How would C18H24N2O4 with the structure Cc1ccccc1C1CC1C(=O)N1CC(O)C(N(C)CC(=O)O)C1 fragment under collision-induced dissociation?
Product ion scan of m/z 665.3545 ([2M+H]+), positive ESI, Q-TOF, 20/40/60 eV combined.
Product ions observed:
333.1810 100
175.1094 29
159.0830 7
106.0638 4
CCS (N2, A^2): 252.0
